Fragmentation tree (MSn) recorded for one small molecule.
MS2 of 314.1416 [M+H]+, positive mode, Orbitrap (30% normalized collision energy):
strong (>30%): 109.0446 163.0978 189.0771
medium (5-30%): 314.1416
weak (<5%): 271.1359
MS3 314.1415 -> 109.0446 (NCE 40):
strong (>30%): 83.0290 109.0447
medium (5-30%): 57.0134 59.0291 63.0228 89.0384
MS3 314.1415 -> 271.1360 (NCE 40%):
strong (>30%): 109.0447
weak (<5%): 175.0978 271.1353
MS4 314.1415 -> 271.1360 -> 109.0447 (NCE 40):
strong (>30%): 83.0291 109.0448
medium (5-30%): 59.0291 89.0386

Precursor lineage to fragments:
C16H17FN5O+ -(C9H11N5O)-> C7H6F+
C16H17FN5O+ -(CHNO)-> C15H16FN4+ -(C8H10N4)-> C7H6F+
State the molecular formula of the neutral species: C16H16FN5O. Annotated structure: CCc1nc2c(NC(=O)NCc3ccc(F)cc3)cccn2n1. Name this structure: 3-{2-ETHYL-[1,2,4]TRIAZOLO[1,5-A]PYRIDIN-8-YL}-1-[(4-FLUOROPHENYL)METHYL]UREA.
